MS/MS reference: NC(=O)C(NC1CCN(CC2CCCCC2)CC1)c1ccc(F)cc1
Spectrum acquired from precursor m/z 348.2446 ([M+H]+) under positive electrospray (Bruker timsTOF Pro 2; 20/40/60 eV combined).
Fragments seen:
dominant (over 30%)	98.097	180.175	348.245
intermediate (5 to 30%)	84.081
minor (up to 5%)	70.065	95.086	97.101	124.056
Ion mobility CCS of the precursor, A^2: 185.3
